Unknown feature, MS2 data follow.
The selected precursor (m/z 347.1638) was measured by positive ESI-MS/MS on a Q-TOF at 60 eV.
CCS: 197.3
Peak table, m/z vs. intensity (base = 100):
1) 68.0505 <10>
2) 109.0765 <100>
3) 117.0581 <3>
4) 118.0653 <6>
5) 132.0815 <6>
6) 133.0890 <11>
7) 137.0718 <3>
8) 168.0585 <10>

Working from [M+H]+: M = 347.1638 - 1.0073 = 346.1565 Da.
64 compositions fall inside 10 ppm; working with C18H23ClN4O (+1.4 ppm; RDBE 9).
Which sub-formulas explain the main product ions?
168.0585 C9H11ClN+, loss of C9H13N3O
133.0890 C9H11N+, loss of C9H13ClN3O
132.0815 C9H10N+, loss of C9H14ClN3O
109.0765 C6H9N2+, loss of C12H15ClN2O
68.0505 C4H6N+, loss of C14H18ClN3O
Substructure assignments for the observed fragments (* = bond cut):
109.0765 *Cc1c(C)n[nH]c1C
Spectrum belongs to 1-[4-(3-chloro-2-methylphenyl)piperazin-1-yl]-2-(3,5-dimethyl-1H-pyrazol-4-yl)ethan-1-one (C18H23ClN4O); structure given as C1CN(c2cccc(Cl)c2C)CCN1C(=O)Cc1c(C)n[nH]c1C.
